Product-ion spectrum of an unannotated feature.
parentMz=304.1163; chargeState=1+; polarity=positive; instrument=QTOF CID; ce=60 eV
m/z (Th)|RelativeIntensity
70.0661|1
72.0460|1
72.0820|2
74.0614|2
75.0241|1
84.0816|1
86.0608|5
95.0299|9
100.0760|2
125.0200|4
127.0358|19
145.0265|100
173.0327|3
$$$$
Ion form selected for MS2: [M+H]+
Provide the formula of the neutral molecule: C14H16F3NO3
Which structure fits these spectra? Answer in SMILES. O=C(COc1cccc(C(F)(F)F)c1)N1CCCOCC1
